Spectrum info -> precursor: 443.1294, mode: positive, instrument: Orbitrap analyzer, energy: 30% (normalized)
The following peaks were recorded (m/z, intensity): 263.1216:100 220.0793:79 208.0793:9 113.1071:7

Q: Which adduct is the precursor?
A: [M+H]+
Q: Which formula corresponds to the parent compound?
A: C22H23ClN4O2S
Q: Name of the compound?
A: 1-(4-{[3-(4-CHLOROPHENYL)-1,2,4-OXADIAZOL-5-YL]METHYL}-1,4-DIAZEPAN-1-YL)-2-(PHENYLSULFANYL)ETHAN-1-ONE
Q: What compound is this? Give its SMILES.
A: O=C(CSc1ccccc1)N1CCCN(Cc2nc(-c3ccc(Cl)cc3)no2)CC1
